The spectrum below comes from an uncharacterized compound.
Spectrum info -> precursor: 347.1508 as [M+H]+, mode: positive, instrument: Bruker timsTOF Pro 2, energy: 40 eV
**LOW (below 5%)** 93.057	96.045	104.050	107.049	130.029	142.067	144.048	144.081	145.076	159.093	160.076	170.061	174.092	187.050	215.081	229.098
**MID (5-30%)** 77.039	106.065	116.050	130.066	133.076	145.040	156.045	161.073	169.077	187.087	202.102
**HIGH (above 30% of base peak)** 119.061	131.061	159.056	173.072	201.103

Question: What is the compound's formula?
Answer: C20H18N4O2
Question: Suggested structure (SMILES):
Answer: N#CCc1ccc(NC(=O)CCCc2nc(-c3ccccc3)no2)cc1
